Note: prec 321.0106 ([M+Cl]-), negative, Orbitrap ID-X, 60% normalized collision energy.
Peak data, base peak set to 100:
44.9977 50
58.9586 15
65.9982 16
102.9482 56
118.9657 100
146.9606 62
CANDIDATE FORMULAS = C14H10N2O3S (-0.1 ppm), C6H12ClFN6O2S (-1.1 ppm), C10H13ClF2O5 (-2.7 ppm), C8H13Cl2FN4O2 (+4.3 ppm); 26 CHNOPSFCl formulas within 5 ppm
FORMULA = C14H10N2O3S
